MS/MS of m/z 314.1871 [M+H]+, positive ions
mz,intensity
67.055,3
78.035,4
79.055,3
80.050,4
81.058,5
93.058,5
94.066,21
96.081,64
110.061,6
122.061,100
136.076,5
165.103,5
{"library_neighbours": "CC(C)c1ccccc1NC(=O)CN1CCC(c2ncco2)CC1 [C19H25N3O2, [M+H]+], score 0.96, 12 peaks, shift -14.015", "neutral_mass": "313.1790", "formula": "C18H23N3O2", "fragments": "165.103 C9H13N2O+; 136.076 C8H10NO+; 122.061 C7H8NO+; 110.061 C6H8NO+; 96.081 C6H10N+; 94.066 C6H8N+; 93.058 C6H7N+; 81.058 C5H7N+", "rdbe": "9", "smiles": "CCc1ccc(NC(=O)CN2CCC(c3ncco3)CC2)cc1", "instrument": "Bruker timsTOF Pro 2", "collision_energy": "60 eV", "ccs": "181.9"}
